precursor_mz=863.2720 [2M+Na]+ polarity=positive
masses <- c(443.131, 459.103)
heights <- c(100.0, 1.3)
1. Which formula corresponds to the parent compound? C20H19F3N4O3
2. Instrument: Bruker timsTOF Pro 2
3. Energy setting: 40 eV
4. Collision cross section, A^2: 276.3
